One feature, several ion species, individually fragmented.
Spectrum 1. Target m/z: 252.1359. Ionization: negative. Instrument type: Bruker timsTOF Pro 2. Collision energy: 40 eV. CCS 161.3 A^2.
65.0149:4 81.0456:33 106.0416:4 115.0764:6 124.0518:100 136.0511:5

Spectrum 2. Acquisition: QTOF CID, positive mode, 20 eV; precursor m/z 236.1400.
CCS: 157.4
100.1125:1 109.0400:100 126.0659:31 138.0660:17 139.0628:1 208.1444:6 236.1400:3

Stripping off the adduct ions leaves 253.1432 from 252.1359 as [M-H]-; 253.1433 from 236.1400 as [M+H-H2O]+.
State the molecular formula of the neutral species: C12H19N3O3. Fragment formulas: from the [M+H-H2O]+ precursor, 208.1444 C11H18N3O+, 138.0660 C6H8N3O+, 126.0659 C5H8N3O+, 109.0400 C5H5N2O+. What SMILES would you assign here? C(CC)(CC)(CNC(=O)c1cc(C)[nH]n1)C(=O)O.
